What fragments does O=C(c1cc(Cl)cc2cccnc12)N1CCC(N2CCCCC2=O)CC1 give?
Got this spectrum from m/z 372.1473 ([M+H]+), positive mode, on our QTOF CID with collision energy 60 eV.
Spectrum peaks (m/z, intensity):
(126.0346, 5%) "C9H4N+"
(127.0429, 16%) "C9H5N+"
(162.0112, 100%) "C9H5ClN+"
(190.0066, 83%) "C10H5ClNO+"
